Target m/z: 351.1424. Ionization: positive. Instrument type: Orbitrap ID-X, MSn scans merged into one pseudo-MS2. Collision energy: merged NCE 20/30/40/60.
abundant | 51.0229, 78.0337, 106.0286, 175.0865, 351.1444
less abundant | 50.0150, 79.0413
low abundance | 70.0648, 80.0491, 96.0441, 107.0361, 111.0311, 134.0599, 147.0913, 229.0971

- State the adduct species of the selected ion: [M+Na]+
- Molecular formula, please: C17H20N4O3
- Which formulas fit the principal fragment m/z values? 175.0865 C10H11N2O+; 106.0286 C6H4NO+; 79.0413 C5H5N+; 78.0337 C5H4N+; 51.0229 C4H3+
